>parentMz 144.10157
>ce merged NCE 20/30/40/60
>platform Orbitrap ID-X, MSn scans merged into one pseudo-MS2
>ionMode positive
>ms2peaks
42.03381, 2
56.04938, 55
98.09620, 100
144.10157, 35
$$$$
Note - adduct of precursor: [M+H]+
What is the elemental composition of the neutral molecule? C7H13NO2
Which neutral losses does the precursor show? CH2O2 (formic acid (or H2O + CO)) to 98.09620
Elucidated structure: CC1CCNC(C(=O)O)C1
